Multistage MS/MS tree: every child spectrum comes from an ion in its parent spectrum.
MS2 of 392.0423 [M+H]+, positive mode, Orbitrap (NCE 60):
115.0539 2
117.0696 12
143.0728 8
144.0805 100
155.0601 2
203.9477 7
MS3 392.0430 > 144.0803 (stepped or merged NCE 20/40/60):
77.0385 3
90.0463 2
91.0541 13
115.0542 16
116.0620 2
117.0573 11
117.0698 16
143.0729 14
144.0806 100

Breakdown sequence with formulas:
C17H19BrN3OS+ -(C7H9BrN2OS)-> C10H10N+
formula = C17H18BrN3OS
smiles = CC(C)c1sc(Br)nc1C(=O)NCCc1c[nH]c2ccccc12
